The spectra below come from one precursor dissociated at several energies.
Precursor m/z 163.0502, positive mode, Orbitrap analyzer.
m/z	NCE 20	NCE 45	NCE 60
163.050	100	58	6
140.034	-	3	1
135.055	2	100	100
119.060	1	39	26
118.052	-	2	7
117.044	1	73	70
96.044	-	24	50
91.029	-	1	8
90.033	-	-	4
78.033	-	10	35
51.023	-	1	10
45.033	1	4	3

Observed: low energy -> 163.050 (C8H7N2O2+) base peak; high energy -> 135.055 (C7H7N2O+) base peak.
How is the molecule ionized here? [M+H]+. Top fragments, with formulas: 135.055 C7H7N2O+; 119.060 C7H7N2+; 117.044 C7H5N2+. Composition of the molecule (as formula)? C8H6N2O2. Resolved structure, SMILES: c1c(C(=O)O)ccc2nccn12.
